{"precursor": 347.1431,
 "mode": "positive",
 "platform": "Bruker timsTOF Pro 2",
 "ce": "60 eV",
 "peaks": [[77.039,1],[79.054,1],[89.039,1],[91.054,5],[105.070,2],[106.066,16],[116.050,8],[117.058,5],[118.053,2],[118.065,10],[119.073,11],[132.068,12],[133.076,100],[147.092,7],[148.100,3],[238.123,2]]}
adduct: [M+H]+
formula: C18H22N2O3S
smiles: COc1c(C)cc(S(=O)(=O)Nc2cccc3c2CN(C)C3)cc1C
